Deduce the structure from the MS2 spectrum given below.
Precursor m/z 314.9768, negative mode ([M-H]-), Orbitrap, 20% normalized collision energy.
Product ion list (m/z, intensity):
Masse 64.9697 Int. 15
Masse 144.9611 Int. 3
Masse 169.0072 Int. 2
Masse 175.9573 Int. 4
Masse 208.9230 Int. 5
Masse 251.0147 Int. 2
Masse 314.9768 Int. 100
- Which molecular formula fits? C12H10Cl2N2O2S
- In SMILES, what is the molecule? O=S(=O)(NCc1ccncc1)c1cc(Cl)ccc1Cl
